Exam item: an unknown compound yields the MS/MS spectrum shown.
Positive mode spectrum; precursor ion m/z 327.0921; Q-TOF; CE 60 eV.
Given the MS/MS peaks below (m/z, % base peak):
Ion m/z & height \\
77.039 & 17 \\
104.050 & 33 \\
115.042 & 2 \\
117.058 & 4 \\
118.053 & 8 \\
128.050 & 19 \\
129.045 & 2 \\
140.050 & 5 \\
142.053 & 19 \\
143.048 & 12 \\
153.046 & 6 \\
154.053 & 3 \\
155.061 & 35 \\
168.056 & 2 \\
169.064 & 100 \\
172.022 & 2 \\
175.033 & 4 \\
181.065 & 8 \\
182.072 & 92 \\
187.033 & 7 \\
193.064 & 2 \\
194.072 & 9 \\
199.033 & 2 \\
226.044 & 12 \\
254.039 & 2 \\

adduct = [M+H]+
formula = C16H14N4O2S
smiles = c1(-c2nc(C(=O)N3CC(O)C3)cs2)cnn(-c2ccccc2)c1
name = 1-[2-(1-phenyl-1H-pyrazol-4-yl)-1,3-thiazole-4-carbonyl]azetidin-3-ol
